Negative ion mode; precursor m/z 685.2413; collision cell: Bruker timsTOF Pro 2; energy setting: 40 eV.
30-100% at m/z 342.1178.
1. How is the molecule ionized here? [2M-H]-
2. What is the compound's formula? C17H15F2N5O
3. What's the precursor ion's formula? C34H29F4N10O2-
